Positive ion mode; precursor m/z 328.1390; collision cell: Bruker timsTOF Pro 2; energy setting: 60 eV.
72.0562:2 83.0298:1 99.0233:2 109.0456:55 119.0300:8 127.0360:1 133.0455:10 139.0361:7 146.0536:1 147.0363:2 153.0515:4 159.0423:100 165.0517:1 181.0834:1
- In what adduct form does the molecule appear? [M+H]+
- Possible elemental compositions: C11H18ClN9O (-1.7 ppm), C14H16F3N5O (+3.1 ppm), C13H27Cl2N3S (+4.4 ppm), C14H24F3NS2 (+4.6 ppm), C9H19F2N7O2S (+8.6 ppm); 40 CHNOPSFCl formulas within 10 ppm
- Neutral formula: C14H16F3N5O
- Assign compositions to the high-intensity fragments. 159.0423 C8H6F3+
- What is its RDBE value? 8
- What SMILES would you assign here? CC(C)(Cc1ccc(C(F)(F)F)cc1)NC(=O)Cn1cnnn1
- Name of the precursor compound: N-{2-methyl-1-[4-(trifluoromethyl)phenyl]propan-2-yl}-2-(1H-1,2,3,4-tetrazol-1-yl)acetamide
